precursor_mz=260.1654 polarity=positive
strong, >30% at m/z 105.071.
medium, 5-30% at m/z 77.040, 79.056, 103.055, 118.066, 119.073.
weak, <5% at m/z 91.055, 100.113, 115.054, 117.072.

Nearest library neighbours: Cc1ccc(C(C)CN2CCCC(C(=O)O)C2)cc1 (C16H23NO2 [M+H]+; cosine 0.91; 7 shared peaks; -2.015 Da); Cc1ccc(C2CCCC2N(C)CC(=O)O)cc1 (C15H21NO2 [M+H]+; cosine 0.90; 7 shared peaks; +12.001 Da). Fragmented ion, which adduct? [M+H-H2O]+. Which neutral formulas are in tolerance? C9H23N7OS (+0.8 ppm), C13H24FNO4 (-0.9 ppm), C16H23NO3 (+3.2 ppm), C14H25F2NS (+4.0 ppm), C11H24ClN5O (+6.3 ppm); 10 CHNOPSFCl formulas within 10 ppm. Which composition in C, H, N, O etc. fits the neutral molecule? C16H23NO3. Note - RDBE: 6. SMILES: CCC(CC)(CNC(=O)Cc1ccc(C)cc1)C(=O)O. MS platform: Bruker timsTOF Pro 2. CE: 60 eV. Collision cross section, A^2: 164.9.
